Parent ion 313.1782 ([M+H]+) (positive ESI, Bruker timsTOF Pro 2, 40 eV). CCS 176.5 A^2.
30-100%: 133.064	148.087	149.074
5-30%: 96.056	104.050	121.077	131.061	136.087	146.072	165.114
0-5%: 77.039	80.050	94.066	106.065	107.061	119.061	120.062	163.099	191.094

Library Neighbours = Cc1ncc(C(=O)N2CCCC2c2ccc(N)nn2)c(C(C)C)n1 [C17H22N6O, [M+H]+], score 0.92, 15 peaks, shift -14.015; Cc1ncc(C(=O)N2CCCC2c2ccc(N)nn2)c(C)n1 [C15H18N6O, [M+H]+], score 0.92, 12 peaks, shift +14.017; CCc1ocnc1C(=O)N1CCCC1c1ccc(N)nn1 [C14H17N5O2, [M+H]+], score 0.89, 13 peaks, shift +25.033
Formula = C16H20N6O
Fragments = 165.114 C8H13N4+, 148.087 C8H10N3+, 146.072 C8H8N3+, 136.087 C7H10N3+, 131.061 C8H7N2+, 121.077 C7H9N2+, 104.050 C7H6N+, 96.056 C4H6N3+
Groups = amide, pyrrolidine, pyrimidine
Name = 6-{1-[4-(propan-2-yl)pyrimidine-5-carbonyl]pyrrolidin-2-yl}pyridazin-3-amine
Smiles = CC(C)c1ncncc1C(=O)N1CCCC1c1ccc(N)nn1
